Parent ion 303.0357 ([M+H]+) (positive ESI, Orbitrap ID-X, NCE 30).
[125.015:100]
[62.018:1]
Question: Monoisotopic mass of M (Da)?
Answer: 302.0281
Question: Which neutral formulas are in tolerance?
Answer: C10H14ClF2O4P (-0.7 ppm), C8H2F4N8O (-1.1 ppm), C15H11ClN2OS (+1.2 ppm), C8H10F3N2O5P (+1.6 ppm); 35 CHNOPSFCl formulas within 5 ppm
Question: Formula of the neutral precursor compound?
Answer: C15H11ClN2OS
Question: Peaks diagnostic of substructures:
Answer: 125.015 = chlorobenzyl
Question: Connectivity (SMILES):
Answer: O=c1nc(SCc2cccc(Cl)c2)[nH]c2ccccc12
